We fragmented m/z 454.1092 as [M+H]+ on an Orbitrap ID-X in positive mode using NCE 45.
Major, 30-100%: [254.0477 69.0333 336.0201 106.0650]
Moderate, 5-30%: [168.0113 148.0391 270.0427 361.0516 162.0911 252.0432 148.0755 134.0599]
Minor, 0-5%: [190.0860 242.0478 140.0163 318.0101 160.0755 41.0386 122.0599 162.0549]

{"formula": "C19H23N3O6S2", "fragments": "254.0477 C11H12NO4S+, 106.0650 C7H8N+, 69.0333 C4H5O+", "smiles": "COc1ccc(N2C(=O)C(C)CS2(=O)=O)cc1S(=O)(=O)N(C)CCc1ccncc1"}
